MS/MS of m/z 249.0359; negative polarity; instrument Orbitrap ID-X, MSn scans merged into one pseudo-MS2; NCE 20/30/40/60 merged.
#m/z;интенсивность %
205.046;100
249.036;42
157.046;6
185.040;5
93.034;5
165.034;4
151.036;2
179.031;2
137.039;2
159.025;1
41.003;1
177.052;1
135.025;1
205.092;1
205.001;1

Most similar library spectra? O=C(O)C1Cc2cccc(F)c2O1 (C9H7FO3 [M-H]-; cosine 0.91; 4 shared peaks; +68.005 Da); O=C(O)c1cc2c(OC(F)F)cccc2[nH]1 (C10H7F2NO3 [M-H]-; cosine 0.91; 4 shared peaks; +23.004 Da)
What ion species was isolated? [M-H]-
Give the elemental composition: C13H8F2O3
Assign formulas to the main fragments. 205.046 C12H7F2O-; 185.040 C12H6FO-; 165.034 C12H5O-; 157.046 C11H6F-; 93.034 C6H5O-
RDBE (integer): 9
Molecule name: diflunisal
Structure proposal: OC(=O)c1cc(-c2ccc(F)cc2F)ccc1O
